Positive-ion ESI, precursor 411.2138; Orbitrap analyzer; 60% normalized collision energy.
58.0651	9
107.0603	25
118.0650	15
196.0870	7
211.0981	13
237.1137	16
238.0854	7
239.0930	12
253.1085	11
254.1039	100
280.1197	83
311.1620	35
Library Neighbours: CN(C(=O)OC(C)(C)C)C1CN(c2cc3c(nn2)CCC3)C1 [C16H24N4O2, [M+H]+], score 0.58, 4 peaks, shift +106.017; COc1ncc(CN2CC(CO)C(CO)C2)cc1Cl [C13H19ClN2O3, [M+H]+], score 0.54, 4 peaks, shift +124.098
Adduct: [M+H]+
Formula: C21H26N6O3
Fragments: 311.1620 C16H19N6O+; 280.1197 C15H14N5O+; 254.1039 C13H12N5O+
Smiles: CN(CCNc1ccc2ncc(-c3ccc(C(N)=O)cc3)n2n1)C(=O)OC(C)(C)C
